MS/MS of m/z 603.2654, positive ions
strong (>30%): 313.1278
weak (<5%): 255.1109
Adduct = [2M+Na]+
Formula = C14H18N4O3
Groups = amide; piperidine; furan
Smiles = Cc1cc(C(=O)N2CCCC(c3nnc(N)o3)C2)c(C)o1
Instrument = Bruker timsTOF Pro 2
Collision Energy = 60 eV
Ccs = 241.2
